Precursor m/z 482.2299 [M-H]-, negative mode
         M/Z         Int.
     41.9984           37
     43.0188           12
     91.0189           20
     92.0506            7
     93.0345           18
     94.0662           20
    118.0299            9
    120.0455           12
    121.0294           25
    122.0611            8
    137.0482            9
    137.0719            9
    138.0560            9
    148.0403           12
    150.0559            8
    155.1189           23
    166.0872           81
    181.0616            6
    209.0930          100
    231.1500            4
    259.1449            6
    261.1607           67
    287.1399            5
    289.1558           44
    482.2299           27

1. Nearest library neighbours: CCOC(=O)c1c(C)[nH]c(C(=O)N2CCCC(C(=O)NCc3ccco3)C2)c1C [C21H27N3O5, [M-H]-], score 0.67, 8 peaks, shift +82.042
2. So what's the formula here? C26H33N3O6
3. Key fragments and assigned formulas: 289.1558 C16H21N2O3-; 261.1607 C15H21N2O2-; 209.0930 C10H13N2O3-; 166.0872 C9H12NO2-; 41.9984 CNO-
4. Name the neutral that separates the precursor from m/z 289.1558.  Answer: C10H11NO3
5. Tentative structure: CCOC(=O)c1c(C)[nH]c(C(=O)N2CCC(C(C)C(=O)NCc3ccc4c(c3)OCO4)CC2)c1C
6. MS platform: Orbitrap ID-X, MSn scans merged into one pseudo-MS2
7. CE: merged NCE 20/40/60
